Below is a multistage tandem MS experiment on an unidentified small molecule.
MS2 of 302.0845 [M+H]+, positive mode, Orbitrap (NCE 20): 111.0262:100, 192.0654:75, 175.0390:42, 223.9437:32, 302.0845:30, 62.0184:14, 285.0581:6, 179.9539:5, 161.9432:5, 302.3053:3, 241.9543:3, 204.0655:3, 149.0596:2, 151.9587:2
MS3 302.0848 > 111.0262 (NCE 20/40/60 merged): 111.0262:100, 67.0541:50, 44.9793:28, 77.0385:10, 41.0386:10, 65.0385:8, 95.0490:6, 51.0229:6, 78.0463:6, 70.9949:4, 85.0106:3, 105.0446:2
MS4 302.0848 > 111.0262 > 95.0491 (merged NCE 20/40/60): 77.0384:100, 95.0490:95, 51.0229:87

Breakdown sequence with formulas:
C16H16NO3S+ -(C10H9NO3)-> C6H7S+
{"formula": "C16H15NO3S", "smiles": "COc1cccc2cc(C(=O)NCCc3ccsc3)oc12"}
